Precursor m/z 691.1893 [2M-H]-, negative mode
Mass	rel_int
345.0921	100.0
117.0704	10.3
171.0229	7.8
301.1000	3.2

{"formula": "C17H18N2O4S", "smiles": "COCc1nc(C(=O)N2CC(C(=O)O)C(c3ccccc3)C2)cs1", "instrument": "Bruker timsTOF Pro 2", "collision_energy": "stepped 20/40/60 eV", "ccs": "253.6"}
